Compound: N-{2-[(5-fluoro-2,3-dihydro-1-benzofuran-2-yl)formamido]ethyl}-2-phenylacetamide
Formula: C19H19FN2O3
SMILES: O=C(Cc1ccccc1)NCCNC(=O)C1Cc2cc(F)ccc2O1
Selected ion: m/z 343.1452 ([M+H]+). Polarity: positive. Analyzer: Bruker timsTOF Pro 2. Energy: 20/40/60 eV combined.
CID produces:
72.045/87 "C3H6NO+"
77.039/65 "C6H5+"
79.054/62 "C6H7+"
91.054/733 "C7H7+"
105.070/290 "C8H9+"
109.045/267 "C7H6F+"
110.097/60
121.065/72 "C8H9O+"
137.040/261 "C8H6FO+"
149.097/509
161.108/55 "C10H13N2+"
162.092/256
207.093/327 "C11H12FN2O+"
208.078/999 "C11H11FNO2+"
225.104/598 "C11H14FN2O2+"
343.146/261 "C19H20FN2O3+"
